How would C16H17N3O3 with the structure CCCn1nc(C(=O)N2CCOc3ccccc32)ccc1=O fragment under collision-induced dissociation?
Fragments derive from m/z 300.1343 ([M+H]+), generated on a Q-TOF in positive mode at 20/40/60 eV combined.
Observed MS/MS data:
95.025 128
106.066 110
123.020 374
134.061 199
165.067 198
258.088 637
300.136 999
